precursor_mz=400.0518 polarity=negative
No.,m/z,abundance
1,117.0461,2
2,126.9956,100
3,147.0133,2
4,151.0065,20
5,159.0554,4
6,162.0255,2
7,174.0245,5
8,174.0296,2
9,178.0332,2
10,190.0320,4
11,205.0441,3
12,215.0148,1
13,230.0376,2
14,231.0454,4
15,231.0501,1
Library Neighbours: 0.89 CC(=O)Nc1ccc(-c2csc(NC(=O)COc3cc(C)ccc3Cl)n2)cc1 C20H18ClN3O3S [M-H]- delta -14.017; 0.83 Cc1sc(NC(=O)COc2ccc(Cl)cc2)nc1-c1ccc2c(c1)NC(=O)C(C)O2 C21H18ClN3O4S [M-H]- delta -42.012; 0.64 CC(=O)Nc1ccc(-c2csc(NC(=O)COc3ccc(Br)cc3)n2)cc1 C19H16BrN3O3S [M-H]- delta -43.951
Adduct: [M-H]-
Formula: C19H16ClN3O3S
Smiles: CC(=O)Nc1ccc(-c2csc(NC(=O)COc3ccc(Cl)cc3)n2)cc1
Instrument: Bruker timsTOF Pro 2
Collision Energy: 60 eV
Ccs: 205.7
